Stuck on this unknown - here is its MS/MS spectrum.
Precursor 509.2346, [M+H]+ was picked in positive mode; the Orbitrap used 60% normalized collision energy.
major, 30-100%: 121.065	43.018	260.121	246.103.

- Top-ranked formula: C27H34F2O7
- Deduced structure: CCCC(=O)OC1(C(=O)COC(C)=O)CCC2C3CC(F)C4=CC(=O)C=CC4(C)C3(F)C(O)CC21C
- Compound: difluprednate
